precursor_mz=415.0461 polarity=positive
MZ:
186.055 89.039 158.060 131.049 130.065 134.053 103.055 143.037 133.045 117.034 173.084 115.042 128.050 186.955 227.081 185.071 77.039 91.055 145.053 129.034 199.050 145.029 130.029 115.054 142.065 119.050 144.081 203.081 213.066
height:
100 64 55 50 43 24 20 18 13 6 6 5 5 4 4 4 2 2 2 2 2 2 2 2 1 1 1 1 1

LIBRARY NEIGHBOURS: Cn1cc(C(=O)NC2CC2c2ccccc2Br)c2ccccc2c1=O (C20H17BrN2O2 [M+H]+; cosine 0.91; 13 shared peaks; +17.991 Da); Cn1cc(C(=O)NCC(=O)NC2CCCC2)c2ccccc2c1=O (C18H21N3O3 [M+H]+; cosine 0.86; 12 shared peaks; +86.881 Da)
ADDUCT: [M+H]+
FORMULA: C20H16BrFN2O2
FRAGMENTS: 186.055 C11H8NO2+, 158.060 C10H8NO+, 89.039 C7H5+
SMILES: Cn1cc(C(=O)NC2CC2c2ccc(Br)c(F)c2)c2ccccc2c1=O
INSTRUMENT: Bruker timsTOF Pro 2
COLLISION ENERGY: 60 eV
CCS: 177.4
